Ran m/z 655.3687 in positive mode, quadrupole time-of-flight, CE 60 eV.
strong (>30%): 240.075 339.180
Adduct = [2M+Na]+
Formula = C17H24N4O2
Smiles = CCC1CCN(C(=O)NC2CCCN(c3cccnc3)C2=O)C1
